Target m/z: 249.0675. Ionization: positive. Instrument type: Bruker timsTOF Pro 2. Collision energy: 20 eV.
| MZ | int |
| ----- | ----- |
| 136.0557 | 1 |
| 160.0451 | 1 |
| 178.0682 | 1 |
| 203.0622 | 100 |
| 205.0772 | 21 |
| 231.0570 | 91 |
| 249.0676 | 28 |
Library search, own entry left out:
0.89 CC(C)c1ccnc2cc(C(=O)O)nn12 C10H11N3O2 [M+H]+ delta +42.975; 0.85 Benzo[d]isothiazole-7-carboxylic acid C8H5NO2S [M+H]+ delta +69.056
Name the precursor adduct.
[M+H]+
Q: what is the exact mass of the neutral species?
248.0597
Possible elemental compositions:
C12H9FN2O3 (+2.0 ppm), C8H13F4O2P (+5.2 ppm), C7H10ClFN6O (+5.5 ppm); 29 CHNOPSFCl formulas within 10 ppm
Composition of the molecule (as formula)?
C12H9FN2O3
Exercise: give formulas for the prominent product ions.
231.0570 C12H8FN2O2+, 205.0772 C11H10FN2O+, 203.0622 C11H8FN2O+
Which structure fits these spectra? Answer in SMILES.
n1(-c2ccccc2F)nc(C(=O)O)c(=O)cc1C
